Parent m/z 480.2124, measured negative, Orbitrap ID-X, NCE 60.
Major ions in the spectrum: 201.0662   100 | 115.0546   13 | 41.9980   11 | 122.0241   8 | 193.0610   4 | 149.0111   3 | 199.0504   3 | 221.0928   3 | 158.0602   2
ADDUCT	[M-H]-
NEUTRAL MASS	481.2213
FORMULA	C26H31N3O6
PRECURSOR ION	C26H30N3O6-
FRAGMENTS	201.0662 C11H9N2O2-, 193.0610 C9H9N2O3-, 122.0241 C6H4NO2-, 115.0546 C9H7-, 41.9980 CNO-
CLASS	Carboxylic acids and derivatives / Amino acids, peptides, and analogues
SMILES	CC(NC(=O)C1Cc2ccccc2CN1C(=O)OC(C)(C)C)C(=O)Nc1ccc2c(c1)OCCO2
